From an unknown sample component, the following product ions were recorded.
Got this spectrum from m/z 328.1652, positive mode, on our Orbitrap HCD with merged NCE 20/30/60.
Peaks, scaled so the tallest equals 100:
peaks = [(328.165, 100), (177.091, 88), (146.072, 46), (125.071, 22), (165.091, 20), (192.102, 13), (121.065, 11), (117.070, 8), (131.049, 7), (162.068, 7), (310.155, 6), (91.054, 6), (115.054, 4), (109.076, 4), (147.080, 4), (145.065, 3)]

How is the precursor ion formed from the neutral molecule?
[M+H]+
Calculate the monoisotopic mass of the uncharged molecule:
327.1583
Precursor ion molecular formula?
C18H22N3O3+
Fragment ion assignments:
177.091 C11H13O2+, 165.091 C10H13O2+, 146.072 C10H10O+
m/z 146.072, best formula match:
C10H10O+
Proposed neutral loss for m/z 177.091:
C7H9N3O
Which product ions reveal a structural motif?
121.065 = methoxybenzyl; 91.054 = benzyl/tropylium
Which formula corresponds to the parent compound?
C18H21N3O3
Hydrogen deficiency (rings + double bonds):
10
Which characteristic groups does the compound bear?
amide; methoxy; benzene ring; pyrimidine
Propose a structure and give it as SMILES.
COc1cc2c(cc1OC)CN(C(=O)c1nc(C)cc(C)n1)CC2
